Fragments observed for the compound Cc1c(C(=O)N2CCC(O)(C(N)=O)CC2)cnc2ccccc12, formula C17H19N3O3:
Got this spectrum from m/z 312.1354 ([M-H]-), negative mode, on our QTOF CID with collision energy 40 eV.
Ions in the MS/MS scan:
185.0722	100	C11H9N2O-
142.0659	71	C10H8N-
195.0568	21	C12H7N2O-
209.0730	10	C13H9N2O-
197.0725	9	C12H9N2O-
172.0761	4	C11H10NO-
235.0885	3	C15H11N2O-
267.1158	3	C16H15N2O2-
167.0605	2	C11H7N2-
249.1021	2	C16H13N2O-
